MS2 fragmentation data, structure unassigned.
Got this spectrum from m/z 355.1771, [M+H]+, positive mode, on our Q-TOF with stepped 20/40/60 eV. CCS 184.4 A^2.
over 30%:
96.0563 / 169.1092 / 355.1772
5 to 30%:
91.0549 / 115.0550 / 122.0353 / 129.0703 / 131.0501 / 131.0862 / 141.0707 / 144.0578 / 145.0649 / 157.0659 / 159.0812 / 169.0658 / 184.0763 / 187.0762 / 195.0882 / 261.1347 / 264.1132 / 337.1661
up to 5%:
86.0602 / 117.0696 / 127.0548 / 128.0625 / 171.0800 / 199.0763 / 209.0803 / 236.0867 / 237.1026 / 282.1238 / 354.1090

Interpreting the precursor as [M+H]+ gives M = 355.1771 - 1.0073, i.e. 354.1698 Da.
Tolerance 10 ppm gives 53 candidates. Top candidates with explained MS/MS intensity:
C12H22N10OS -0.1 ppm, 92%
C19H22N4O3 +1.8 ppm, 99%
C13H23N8O2P +4.7 ppm, 99%
C12H19FN10O2 +6.1 ppm, 99%
Result: C19H22N4O3 (+1.8 ppm, RDBE 11). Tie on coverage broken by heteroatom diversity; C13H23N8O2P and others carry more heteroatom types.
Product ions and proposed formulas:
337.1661 C19H21N4O2+, loss of water (H2O)
264.1132 C16H14N3O+, loss of C3H9NO2
187.0762 C12H11O2+, loss of C7H12N4O
169.1092 C7H13N4O+, loss of C12H10O2
159.0812 C11H11O+, loss of C8H12N4O2
141.0707 C11H9+, loss of C8H14N4O3
96.0563 C4H6N3+, loss of C15H17NO3
Fragment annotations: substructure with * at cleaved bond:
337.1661 *CCC1(c2ccccc2*)CC1C(=O)Nc1ccn(CC(=O)N(C)C)n1
187.0762 *C(=O)C1CC12CCOc1ccccc12
169.1092 *Nc1ccn(CC(=O)N(C)C)n1
159.0812 *C1CC12CCOc1ccccc12
We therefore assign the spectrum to CN(C)C(=O)Cn1ccc(NC(=O)C2CC23CCOc2ccccc23)n1, a compound of formula C19H22N4O3.
